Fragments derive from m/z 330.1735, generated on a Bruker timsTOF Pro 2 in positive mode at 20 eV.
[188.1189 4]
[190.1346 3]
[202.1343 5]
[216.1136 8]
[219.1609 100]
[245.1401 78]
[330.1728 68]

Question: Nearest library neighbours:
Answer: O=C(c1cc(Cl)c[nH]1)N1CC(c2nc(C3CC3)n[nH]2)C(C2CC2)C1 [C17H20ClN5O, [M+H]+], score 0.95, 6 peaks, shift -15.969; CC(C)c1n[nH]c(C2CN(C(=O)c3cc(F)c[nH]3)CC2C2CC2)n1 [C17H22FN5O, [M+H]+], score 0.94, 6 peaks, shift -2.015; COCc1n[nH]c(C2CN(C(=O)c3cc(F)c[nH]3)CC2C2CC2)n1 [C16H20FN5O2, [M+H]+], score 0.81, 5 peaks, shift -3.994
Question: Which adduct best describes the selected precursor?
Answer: [M+H]+
Question: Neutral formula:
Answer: C17H20FN5O
Question: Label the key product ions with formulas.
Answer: 245.1401 C13H17N4O+; 219.1609 C12H19N4+; 216.1136 C12H14N3O+; 202.1343 C12H16N3+
Question: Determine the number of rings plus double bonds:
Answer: 10
Question: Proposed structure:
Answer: O=C(c1cc(F)c[nH]1)N1CC(c2nc(C3CC3)n[nH]2)C(C2CC2)C1
